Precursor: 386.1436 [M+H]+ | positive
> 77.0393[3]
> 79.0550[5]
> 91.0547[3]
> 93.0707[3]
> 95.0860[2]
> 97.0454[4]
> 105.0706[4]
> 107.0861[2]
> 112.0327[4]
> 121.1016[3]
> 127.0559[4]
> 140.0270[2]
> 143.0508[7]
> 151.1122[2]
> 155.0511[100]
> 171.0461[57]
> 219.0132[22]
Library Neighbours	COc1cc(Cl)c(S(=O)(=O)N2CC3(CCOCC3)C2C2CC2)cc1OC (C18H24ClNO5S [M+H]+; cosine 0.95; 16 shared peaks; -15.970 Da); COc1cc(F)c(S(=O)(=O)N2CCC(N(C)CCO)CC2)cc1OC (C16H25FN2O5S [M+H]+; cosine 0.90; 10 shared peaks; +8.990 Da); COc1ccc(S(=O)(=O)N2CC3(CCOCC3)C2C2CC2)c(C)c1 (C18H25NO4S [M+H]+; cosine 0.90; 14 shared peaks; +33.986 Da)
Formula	C18H24FNO5S
Smiles	COc1cc(F)c(S(=O)(=O)N2CC3(CCOCC3)C2C2CC2)cc1OC
Instrument	Bruker timsTOF Pro 2
Collision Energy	40 eV
Ccs	187.7
